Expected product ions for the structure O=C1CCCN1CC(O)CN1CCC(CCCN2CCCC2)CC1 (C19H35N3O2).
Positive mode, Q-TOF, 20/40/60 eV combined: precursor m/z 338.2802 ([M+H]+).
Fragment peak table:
70.066/128;79.056/22;80.051/42;86.060/30;93.071/24;98.061/254;100.076/26;111.058/23;123.103/28;126.130/28;138.128/29;142.087/470;164.144/35;171.116/24;180.176/100;182.153/24;267.206/64;338.281/1000
Ion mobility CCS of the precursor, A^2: 189.4
